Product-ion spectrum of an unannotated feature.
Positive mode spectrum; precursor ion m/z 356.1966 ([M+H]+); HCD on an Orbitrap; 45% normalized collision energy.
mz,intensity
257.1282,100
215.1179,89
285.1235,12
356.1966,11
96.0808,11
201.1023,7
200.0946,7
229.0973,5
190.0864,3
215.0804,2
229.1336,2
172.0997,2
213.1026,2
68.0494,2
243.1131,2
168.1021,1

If [M+H]+ is correct, the neutral compound is 356.1966 - 1.0073 = 355.1893 Da.
Exam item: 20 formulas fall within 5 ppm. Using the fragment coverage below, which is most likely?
C10H23F2N9O3 +0.4 ppm, 96%
C20H25N3O3 -0.8 ppm, 99%
C11H27FN7O3P -1.1 ppm, 98%
C14H26N7O2P +2.2 ppm, 92%
The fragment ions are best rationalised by C20H25N3O3 (delta -0.8 ppm, RDBE 10).
Diagnostic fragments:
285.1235 C16H17N2O3+, loss of pyrrolidine (C4H9N)
257.1282 C15H17N2O2+, loss of C5H9NO
229.0973 C13H13N2O2+, loss of C7H13NO
215.1179 C13H15N2O+, loss of C7H11NO2
201.1023 C12H13N2O+, loss of C8H13NO2
200.0946 C12H12N2O+, loss of C8H14NO2
96.0808 C6H10N+, loss of C14H16N2O3
Possible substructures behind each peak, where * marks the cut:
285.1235 *C(=O)C1CN(c2cc(C)c3ccc(OC)cc3n2)CCO1
257.1282 *C1CN(c2cc(C)c3ccc(OC)cc3n2)CCO1
229.0973 *OCCN(*)c1cc(C)c2ccc(OC)cc2n1
Answer: C20H25N3O3, COc1ccc2c(C)cc(N3CCOC(C(=O)N4CCCC4)C3)nc2c1
